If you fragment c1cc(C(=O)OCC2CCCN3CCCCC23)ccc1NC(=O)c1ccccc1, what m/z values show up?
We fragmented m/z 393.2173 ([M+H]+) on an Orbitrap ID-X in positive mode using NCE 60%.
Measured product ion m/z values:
67.0541|0.05 "C5H7+"
70.0650|0.05 "C4H8N+"
84.0807|0.11 "C5H10N+"
93.0698|0.05 "C7H9+"
96.0807|0.06 "C6H10N+"
98.0963|0.26 "C6H12N+"
105.0334|1.00 "C7H5O+"
110.0963|0.06 "C7H12N+"
121.0283|0.53 "C7H5O2+"
124.1120|0.11 "C8H14N+"
152.1432|0.94 "C10H18N+"
224.0706|0.23 "C14H10NO2+"
